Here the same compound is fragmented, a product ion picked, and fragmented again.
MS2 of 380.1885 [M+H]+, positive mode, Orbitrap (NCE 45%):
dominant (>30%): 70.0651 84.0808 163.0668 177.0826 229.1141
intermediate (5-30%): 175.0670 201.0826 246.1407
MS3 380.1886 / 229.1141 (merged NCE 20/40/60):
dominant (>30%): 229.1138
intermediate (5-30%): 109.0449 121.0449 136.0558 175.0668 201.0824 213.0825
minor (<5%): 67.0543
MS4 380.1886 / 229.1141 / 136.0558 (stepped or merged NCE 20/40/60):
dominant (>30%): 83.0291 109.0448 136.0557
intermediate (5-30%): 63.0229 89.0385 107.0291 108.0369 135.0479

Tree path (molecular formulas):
C21H23FN5O+, minus C7H9N3O gives C14H14FN2+
- Determine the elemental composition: C21H22FN5O
- Annotated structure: O=C(CCc1cncnc1)N1CCCCC1c1ncc(-c2cccc(F)c2)[nH]1
